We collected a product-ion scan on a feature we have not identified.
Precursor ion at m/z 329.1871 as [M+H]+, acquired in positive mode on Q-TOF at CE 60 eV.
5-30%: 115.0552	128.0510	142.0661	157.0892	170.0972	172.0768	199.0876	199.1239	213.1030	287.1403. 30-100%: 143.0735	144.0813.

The [M+H]+ assignment implies a neutral mass of 329.1871 - 1.0073 = 328.1798 Da.
For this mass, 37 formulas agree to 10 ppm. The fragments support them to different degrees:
C12H24N8OS +1.4 ppm, 68%
C19H24N2O3 +3.4 ppm, 96%
C17H21FN6 -4.1 ppm, 73%
C14H22F2N6O -7.6 ppm, 69%
C12H21FN8O2 +8.1 ppm, 74%
Highest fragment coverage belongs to C19H24N2O3, which deviates by +3.4 ppm and has RDBE 9.
Explaining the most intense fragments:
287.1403 C16H19N2O3+, loss of propene (C3H6)
199.0876 C12H11N2O+, loss of C7H14O2
172.0768 C11H10NO+, loss of C8H15NO2
144.0813 C10H10N+, loss of C9H15NO3
143.0735 C10H9N+, loss of C9H16NO3
142.0661 C10H8N+, loss of C9H17NO3
128.0510 C9H6N+, loss of C10H19NO3
Formula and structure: C19H24N2O3; Cc1ccc2cc(C(=O)N3CCOC(COC(C)C)C3)ccc2n1
